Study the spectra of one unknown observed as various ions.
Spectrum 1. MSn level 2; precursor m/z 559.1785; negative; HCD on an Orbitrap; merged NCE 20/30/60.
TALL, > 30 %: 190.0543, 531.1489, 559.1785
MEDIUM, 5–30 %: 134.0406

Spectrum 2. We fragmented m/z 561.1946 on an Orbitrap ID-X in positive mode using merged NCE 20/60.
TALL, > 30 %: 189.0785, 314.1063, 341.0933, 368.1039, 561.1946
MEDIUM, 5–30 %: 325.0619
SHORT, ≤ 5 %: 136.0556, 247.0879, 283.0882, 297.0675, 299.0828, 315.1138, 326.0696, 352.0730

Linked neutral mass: 560.1858 from 559.1785 as [M-H]-, 560.1873 from 561.1946 as [M+H]+
Predicted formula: C30H26F2N4O5. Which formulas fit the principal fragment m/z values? from the [M-H]- precursor, 531.1489 C28H21F2N4O5-. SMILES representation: CCOc1cn(-c2ccc(F)cc2C)nc1C(=O)Nc1ccc(Oc2ccnc3cc(OC)c(OC)cc23)c(F)c1.
